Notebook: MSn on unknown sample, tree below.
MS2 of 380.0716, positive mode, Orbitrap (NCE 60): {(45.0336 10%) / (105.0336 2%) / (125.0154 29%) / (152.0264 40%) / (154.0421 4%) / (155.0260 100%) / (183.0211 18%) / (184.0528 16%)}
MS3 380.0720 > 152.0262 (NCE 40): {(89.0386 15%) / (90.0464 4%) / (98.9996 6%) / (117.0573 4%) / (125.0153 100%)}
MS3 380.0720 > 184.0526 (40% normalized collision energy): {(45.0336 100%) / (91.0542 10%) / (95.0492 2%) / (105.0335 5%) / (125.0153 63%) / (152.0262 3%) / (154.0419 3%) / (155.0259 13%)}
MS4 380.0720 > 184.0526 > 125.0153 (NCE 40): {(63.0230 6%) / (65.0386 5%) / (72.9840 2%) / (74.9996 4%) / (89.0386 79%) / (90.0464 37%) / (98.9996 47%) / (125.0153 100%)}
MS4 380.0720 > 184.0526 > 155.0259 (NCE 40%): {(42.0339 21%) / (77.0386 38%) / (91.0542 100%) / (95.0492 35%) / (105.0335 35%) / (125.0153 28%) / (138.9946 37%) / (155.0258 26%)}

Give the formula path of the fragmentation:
C18H19ClNO4S+ -(C10H12O4S)-> C8H7ClN+
C18H19ClNO4S+ -(C9H8O3S)-> C9H11ClNO+ -(C2H5NO)-> C7H6Cl+
C18H19ClNO4S+ -(C9H8O3S)-> C9H11ClNO+ -(CH3N)-> C8H8ClO+
What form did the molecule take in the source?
[M+H]+
What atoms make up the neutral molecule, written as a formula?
C18H18ClNO4S
Which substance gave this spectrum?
vicagrel
Structure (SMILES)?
COC(=O)C(c1ccccc1Cl)N1CCc2sc(OC(C)=O)cc2C1
